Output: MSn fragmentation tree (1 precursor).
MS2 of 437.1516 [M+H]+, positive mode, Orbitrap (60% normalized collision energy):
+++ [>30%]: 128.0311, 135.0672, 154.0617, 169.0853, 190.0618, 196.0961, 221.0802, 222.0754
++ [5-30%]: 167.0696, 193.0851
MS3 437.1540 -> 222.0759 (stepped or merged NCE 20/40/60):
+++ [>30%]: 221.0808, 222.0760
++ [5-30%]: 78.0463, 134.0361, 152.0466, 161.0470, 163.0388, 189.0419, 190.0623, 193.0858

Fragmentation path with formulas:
C18H24F3N2O7+ -(C7H12F3NO3)-> C11H12NO4+
1. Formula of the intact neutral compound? C18H23F3N2O7
2. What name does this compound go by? ethyl 6-hydroxy-1-methyl-2-oxo-6-(trifluoromethyl)-4-(3,4,5-trimethoxyphenyl)hexahydro-5-pyrimidinecarboxylate
3. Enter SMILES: CCOC(=O)C1C(c2cc(OC)c(OC)c(OC)c2)NC(=O)N(C)C1(O)C(F)(F)F
